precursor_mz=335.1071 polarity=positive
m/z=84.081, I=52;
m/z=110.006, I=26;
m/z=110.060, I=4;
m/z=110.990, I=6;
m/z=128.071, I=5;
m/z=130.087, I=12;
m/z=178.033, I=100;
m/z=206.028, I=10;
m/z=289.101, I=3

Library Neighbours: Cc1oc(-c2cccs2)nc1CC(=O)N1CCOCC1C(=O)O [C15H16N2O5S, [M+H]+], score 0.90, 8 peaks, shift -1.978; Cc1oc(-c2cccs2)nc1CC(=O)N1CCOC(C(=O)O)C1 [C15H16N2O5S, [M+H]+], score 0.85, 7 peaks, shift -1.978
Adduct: [M+H]+
Neutral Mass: 334.0987
Candidate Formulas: C14H23O5PS (-1.7 ppm), C16H18N2O4S (+3.3 ppm), C9H15FN8O3S (+7.9 ppm), C16H15FN2O5 (+9.9 ppm); 91 CHNOPSFCl formulas within 10 ppm
Formula: C16H18N2O4S
Neutral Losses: CH2O2 (formic acid (or H2O + CO)) to 289.101
Smiles: Cc1oc(-c2cccs2)nc1CC(=O)N1CCCCC1C(=O)O
Instrument: Bruker timsTOF Pro 2
Collision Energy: 40 eV
Ccs: 179.2
